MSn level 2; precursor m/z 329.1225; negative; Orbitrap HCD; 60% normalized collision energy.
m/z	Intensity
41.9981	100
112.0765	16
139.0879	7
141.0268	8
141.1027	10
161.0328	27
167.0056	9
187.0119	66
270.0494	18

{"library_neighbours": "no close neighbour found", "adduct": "[M-H]-", "candidate_formulas": "C9H18ClF3N8 (+0.8 ppm), C14H17F3N4O2 (-1.8 ppm), C19H22O3S (+2.5 ppm), C16H21ClF2N2O (-3.8 ppm), C10H27N4O2PS2 (-4.6 ppm); 26 CHNOPSFCl formulas within 5 ppm", "formula": "C14H17F3N4O2", "fragments": "270.0494 C11H7F3N3O2-; 161.0328 C6H4F3N2-; 141.1027 C7H13N2O-; 112.0765 C6H10NO-; 41.9981 CNO-", "diagnostic_ions": "41.9981 = cyanate", "groups": "lactam, urea, pyridine, piperazine, trifluoromethyl", "smiles": "CC(C)C1C(=O)NCCN1C(=O)Nc1ccc(C(F)(F)F)nc1"}
